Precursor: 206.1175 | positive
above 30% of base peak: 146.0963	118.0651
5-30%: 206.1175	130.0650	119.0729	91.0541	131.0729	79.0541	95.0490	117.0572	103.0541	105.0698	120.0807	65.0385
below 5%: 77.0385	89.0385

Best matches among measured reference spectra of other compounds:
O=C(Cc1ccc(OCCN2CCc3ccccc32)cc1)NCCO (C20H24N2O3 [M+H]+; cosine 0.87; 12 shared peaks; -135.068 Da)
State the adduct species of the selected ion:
[M+H]+
Which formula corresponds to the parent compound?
C12H15NO2
Label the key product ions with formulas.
146.0963 C10H12N+, 130.0650 C9H8N+, 118.0651 C8H8N+
Does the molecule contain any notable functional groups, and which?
carboxylic acid; aniline nitrogen; benzene ring
Structure, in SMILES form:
CC(CC(=O)O)N1CCc2ccccc21
Instrument:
Orbitrap ID-X, MSn scans merged into one pseudo-MS2
Energy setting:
NCE 20/30/40/60 merged
